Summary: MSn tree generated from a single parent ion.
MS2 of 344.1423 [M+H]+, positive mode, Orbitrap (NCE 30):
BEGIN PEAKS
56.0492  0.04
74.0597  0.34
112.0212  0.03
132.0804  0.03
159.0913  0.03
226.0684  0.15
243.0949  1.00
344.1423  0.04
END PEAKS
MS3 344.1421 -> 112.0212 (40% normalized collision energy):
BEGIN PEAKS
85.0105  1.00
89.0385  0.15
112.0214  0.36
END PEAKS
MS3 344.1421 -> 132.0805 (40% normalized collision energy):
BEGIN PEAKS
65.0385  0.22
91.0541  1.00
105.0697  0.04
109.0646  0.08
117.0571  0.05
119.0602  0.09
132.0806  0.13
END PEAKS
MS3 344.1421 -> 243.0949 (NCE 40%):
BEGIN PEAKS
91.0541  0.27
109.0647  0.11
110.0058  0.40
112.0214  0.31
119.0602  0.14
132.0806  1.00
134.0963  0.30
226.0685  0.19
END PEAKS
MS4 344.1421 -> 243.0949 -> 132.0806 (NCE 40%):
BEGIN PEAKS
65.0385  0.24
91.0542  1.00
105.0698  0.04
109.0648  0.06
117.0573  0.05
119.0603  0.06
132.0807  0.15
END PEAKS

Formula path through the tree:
C18H22N3O2S+ -(C13H16N2O2)-> C5H6NS+
C18H22N3O2S+ -(C9H12N2O2S)-> C9H10N+
C18H22N3O2S+ -(C4H7NO2)-> C14H15N2S+ -(C5H5NS)-> C9H10N+
Q: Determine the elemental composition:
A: C18H21N3O2S
Q: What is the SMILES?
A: Cc1ccc(C2=NN(C(=O)CNCCO)C(c3cccs3)C2)cc1
